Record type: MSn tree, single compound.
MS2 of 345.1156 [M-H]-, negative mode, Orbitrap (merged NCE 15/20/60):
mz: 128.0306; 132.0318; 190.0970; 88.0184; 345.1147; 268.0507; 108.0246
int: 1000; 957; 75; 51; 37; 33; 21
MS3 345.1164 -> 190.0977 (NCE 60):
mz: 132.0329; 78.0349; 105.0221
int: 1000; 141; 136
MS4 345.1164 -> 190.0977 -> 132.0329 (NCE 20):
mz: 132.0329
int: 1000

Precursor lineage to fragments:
C17H15F2N4O2- -(C7H3F2NO)-> C10H12N3O- -(C3H8N)-> C7H4N2O-
Which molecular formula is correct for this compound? C17H16F2N4O2
Output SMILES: CN(C)Cc1noc2ccc(NC(=O)Nc3c(F)cccc3F)cc12
